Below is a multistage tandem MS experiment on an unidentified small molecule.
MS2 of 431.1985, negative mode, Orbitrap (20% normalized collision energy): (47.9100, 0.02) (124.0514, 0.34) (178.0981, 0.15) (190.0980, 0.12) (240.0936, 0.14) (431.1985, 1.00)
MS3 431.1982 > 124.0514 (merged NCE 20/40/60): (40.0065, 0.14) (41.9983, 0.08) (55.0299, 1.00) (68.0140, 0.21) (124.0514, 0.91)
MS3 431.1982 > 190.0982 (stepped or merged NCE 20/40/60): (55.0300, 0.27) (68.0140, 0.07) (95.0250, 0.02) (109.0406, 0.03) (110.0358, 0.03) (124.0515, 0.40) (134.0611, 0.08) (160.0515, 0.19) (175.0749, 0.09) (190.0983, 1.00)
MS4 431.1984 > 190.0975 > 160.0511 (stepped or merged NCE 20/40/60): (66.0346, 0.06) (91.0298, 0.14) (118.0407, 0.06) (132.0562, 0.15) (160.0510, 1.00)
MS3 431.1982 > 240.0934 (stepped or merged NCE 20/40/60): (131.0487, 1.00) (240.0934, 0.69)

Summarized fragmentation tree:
C24H24FN6O- -(C19H18FN3)-> C5H6N3O-
C24H24FN6O- -(C14H12FN3)-> C10H12N3O-
C24H24FN6O- -(C10H13N3O)-> C14H11FN3-
- Precursor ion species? [M-H]-
- Which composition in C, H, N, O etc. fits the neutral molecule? C24H25FN6O
- Annotated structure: CN(c1nccc(=O)[nH]1)C1CCN(c2nc3ccccc3n2Cc2ccc(F)cc2)CC1
- Best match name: Mizolastine
